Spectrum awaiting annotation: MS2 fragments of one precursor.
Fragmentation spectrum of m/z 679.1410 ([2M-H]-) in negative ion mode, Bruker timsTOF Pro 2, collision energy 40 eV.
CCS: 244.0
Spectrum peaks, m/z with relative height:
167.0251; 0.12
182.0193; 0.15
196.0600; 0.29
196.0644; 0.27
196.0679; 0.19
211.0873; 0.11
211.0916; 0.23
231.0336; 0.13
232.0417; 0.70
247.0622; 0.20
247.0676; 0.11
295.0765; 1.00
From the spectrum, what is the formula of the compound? C14H14ClFN4O3
Proposed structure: CC(C)(NC(=O)Cn1cc(C(=O)O)nn1)c1cccc(Cl)c1F
